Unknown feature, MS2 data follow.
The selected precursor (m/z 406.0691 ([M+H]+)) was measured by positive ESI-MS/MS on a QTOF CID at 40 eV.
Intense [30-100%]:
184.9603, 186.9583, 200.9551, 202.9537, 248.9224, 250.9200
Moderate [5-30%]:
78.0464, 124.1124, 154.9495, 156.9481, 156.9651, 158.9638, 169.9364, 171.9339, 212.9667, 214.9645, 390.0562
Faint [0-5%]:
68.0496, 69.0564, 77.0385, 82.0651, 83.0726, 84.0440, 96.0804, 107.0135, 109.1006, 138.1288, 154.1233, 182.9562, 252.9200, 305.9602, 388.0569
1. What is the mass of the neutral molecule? 405.0609
2. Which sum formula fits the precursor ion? C16H25BrNO4S+
3. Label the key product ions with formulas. 248.9224 C7H6BrO3S+, 184.9603 C7H6BrO+, 78.0464 C6H6+
4. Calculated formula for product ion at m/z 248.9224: C7H6BrO3S+
5. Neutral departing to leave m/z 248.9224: C9H19NO
6. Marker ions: 77.0385 = phenyl
7. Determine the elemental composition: C16H24BrNO4S
8. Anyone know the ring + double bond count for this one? 5
9. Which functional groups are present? alcohol, methoxy, sulfonamide, benzene ring, piperidine, aryl bromide
10. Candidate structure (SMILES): COc1ccc(S(=O)(=O)N2CCC(C(C)(C)C)C(O)C2)cc1Br
